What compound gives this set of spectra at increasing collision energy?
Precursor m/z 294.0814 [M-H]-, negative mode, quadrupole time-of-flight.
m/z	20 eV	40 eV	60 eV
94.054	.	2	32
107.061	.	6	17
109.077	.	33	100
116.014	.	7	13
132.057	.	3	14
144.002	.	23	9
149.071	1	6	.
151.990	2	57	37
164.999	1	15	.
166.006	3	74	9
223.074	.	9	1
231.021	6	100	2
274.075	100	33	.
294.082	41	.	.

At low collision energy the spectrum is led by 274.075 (C14H13ClN3O-); at high energy, 109.077 (C6H9N2-) takes over.
{"fragments": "274.075 C14H13ClN3O-; 231.021 C11H6ClN3O-; 166.006 C8H5ClNO-; 164.999 C8H4ClNO-; 151.990 C7H3ClNO-; 144.002 C6H4ClFN-; 132.057 C7H6N3-; 116.014 C7H2NO-", "formula": "C14H15ClFN3O", "smiles": "CC(C)c1nccn1CC(=O)Nc1cc(Cl)ccc1F"}
